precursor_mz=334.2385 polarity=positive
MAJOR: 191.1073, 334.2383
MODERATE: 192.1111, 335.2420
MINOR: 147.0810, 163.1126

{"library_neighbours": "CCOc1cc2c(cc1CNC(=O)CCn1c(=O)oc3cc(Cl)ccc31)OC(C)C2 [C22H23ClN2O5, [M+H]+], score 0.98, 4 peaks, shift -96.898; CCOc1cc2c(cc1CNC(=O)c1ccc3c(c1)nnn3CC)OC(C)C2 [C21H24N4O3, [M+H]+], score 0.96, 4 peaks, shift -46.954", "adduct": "[M+H]+", "candidate_formulas": "C20H31NO3 (+2.5 ppm), C18H28FN5 (-5.0 ppm), C14H32N5O2P (+5.6 ppm), C17H35NO3S (-7.6 ppm); 11 CHNOPSFCl formulas within 10 ppm", "formula": "C20H31NO3", "smiles": "CC1Cc2cc(OCC)c(CN3CCC(CC)(CO)CC3)cc2O1", "instrument": "Bruker timsTOF Pro 2", "collision_energy": "20 eV", "ccs": "184.8"}
